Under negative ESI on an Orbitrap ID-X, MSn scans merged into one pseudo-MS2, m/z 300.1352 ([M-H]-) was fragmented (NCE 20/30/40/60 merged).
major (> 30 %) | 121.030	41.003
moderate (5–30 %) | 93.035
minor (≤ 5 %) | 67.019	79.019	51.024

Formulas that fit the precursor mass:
C16H19N3O3 (-0.5 ppm), C10H20N7O2P (+2.9 ppm), C9H25ClN5O2P (-3.2 ppm); 15 CHNOPSFCl formulas within 5 ppm
Best-fit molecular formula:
C16H19N3O3
Which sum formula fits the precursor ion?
C16H18N3O3-
What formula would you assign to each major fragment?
121.030 C7H5O2-; 93.035 C6H5O-; 67.019 C4H3O-; 41.003 C2HO-
Compound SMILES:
CC(C)n1cc(C(=O)N2CCOc3cc(O)ccc3C2)cn1
